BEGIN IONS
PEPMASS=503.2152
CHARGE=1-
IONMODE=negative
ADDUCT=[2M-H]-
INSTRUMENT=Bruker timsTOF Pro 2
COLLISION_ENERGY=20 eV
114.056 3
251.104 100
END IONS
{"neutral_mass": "252.1110", "fragments": "251.104 C12H15N2O4-", "formula": "C12H16N2O4", "smiles": "c1(C)onc(C)c1CC(=O)N1CCC(C(=O)O)C1"}
